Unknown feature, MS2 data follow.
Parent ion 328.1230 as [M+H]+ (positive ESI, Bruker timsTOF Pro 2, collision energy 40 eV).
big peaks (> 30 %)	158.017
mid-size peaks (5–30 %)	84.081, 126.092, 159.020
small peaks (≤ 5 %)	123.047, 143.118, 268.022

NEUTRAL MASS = 327.1150
PRECURSOR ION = C15H20ClFN3O2+
FRAGMENTS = 158.017 C7H6ClFN+; 126.092 C7H12NO+; 84.081 C5H10N+
DIAGNOSTIC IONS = 84.081 = tetrahydropyridinium (piperidine type)
FORMULA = C15H19ClFN3O2
RDBE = 7
GROUPS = amide; aniline nitrogen; benzene ring; piperidine; aryl fluoride; aryl chloride
SMILES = CC(=O)N1CCC(NC(=O)CNc2ccc(Cl)c(F)c2)CC1
